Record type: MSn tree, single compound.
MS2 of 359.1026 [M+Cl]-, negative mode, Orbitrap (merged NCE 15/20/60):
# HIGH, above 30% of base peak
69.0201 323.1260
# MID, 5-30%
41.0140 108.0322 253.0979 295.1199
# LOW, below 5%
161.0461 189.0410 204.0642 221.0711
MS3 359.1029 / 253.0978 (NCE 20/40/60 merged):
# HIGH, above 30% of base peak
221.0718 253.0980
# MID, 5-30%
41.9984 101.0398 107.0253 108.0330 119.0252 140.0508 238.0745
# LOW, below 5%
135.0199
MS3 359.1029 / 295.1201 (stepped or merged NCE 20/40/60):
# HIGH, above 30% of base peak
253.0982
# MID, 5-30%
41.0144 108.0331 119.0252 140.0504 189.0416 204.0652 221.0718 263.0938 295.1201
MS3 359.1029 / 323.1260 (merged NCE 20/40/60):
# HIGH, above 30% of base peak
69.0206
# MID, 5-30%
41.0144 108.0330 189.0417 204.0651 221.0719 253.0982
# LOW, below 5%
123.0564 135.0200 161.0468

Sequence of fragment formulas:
C16H16ClN6O2-, minus CH3ClN4 gives C15H13N2O2-
C16H16ClN6O2-, minus ClH gives C16H15N6O2-
formula	C16H16N6O2
smiles	COc1ncccc1NC(=O)C(Cc1ccccc1)n1cnnn1
